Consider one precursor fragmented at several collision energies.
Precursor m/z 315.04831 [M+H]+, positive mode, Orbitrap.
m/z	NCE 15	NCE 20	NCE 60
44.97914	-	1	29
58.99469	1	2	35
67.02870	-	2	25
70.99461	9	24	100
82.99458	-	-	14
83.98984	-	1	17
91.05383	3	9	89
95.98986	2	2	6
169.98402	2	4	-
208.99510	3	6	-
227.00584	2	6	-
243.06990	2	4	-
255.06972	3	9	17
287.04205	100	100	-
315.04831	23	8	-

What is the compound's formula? C13H10N6S2. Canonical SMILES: Cc1nnsc1-c1nn2c(Cc3ccccc3)nnc2s1.
